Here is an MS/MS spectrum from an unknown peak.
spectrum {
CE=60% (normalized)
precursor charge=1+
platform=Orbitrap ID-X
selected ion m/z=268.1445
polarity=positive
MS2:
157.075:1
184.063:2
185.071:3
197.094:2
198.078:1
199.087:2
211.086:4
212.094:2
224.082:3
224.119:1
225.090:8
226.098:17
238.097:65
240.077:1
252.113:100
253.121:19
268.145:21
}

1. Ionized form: [M+H]+
2. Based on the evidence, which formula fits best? C16H17N3O
3. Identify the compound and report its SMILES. CC(C)c1cc(-c2cncn2C)c2cccc(O)c2n1
